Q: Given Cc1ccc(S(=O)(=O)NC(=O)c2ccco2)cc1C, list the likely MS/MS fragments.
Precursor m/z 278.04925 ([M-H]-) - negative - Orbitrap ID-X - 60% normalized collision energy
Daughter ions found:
mass | Intensity (%)
--- | ---
41.00300 | 27
41.99825 | 54
49.00809 | 29
63.96220 | 58
67.01870 | 100
79.95717 | 3
79.98104 | 5
92.99811 | 7
105.07089 | 7
110.02475 | 3
119.05028 | 6
120.08195 | 19
121.06591 | 51
169.03296 | 15
184.04396 | 15
185.02815 | 4
